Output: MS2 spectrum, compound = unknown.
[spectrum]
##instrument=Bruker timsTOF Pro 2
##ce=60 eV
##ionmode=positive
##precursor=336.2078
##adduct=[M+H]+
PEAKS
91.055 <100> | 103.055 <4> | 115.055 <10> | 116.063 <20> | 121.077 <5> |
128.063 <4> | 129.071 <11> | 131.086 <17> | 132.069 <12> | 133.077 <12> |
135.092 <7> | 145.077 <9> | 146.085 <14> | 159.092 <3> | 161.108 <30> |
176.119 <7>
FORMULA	C21H25N3O
SMILES	C=CCC(C(=O)N1CCC(c2nccc(C)n2)CC1)c1ccccc1
